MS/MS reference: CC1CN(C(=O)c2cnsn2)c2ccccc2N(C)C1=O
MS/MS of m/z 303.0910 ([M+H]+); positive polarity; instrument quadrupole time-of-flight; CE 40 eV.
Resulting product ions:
85.971 3
112.981 15 C3HN2OS+
133.077 100 C8H9N2+
158.072 39
161.072 14 C9H9N2O+
173.108 11 C11H13N2+
189.103 4 C11H13N2O+
190.044 27 C9H8N3S+
215.039 2 C10H7N4S+
217.055 57 C10H9N4S+
247.066 6 C11H11N4OS+
Collision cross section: 163.8
